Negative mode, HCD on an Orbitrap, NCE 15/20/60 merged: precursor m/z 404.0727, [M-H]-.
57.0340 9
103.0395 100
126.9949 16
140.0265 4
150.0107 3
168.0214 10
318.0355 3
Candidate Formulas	C20H20ClNO4S (-0.4 ppm), C21H13ClFN5O (+1.8 ppm), C10H16Cl2F3N9O (-1.8 ppm); 101 CHNOPSFCl formulas within 5 ppm
Formula	C20H20ClNO4S
Smiles	CC(C)(Oc1ccc(Cl)cc1)C(=O)NCC(O)c1ccc(-c2ccsc2)o1
